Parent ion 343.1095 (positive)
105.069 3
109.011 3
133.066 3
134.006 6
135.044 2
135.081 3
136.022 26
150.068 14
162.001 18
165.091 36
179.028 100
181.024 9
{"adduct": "[M+H]+", "neutral_mass": "342.1038", "candidate_formulas": "C11H21ClFN4O3P (-0.5 ppm), C8H19ClF4N6S (+1.7 ppm), C15H19ClF4O2 (+3.7 ppm), C18H18N2O3S (-4.6 ppm), C12H17F3N2O6 (-4.8 ppm); 90 CHNOPSFCl formulas within 10 ppm", "formula": "C18H18N2O3S", "fragments": "179.028 C8H7N2OS+, 165.091 C10H13O2+, 136.022 C7H6NS+", "smiles": "COc1ccc(C(C)NC(=O)c2ccc3ncsc3c2)cc1OC", "instrument": "Bruker timsTOF Pro 2", "collision_energy": "40 eV", "ccs": "191.9"}
